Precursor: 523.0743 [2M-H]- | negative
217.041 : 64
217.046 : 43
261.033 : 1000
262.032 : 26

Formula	C12H10N2O3S
Instrument	Bruker timsTOF Pro 2
Collision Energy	20 eV
Ccs	224.1
